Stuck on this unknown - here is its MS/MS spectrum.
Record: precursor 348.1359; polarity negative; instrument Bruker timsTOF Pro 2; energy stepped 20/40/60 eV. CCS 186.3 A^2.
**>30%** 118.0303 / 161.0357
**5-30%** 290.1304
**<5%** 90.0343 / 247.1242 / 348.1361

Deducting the [M-H]- adduct from the precursor gives 348.1359 + 1.0073 = 349.1432 Da.
Candidates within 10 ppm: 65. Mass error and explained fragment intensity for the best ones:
C13H19N9OS -0.4 ppm, 100%
C20H19N3O3 +1.5 ppm, 100%
C10H17F2N9O3 +2.7 ppm, 100%
C18H24NO4P -3.2 ppm, 100%
Result: C20H19N3O3 (+1.5 ppm, RDBE 13). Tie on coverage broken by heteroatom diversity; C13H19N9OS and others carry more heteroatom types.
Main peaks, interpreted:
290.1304 C18H16N3O-, loss of C2H2O2
161.0357 C8H5N2O2-, loss of C12H13NO
118.0303 C7H4NO-, loss of C13H14N2O2
Portions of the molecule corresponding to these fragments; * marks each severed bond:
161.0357 *Oc1ccc(-c2nnco2)cc1
Match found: C20H19N3O3 / O=C(COc1ccc(-c2nnco2)cc1)NC(c1ccccc1)C1CC1
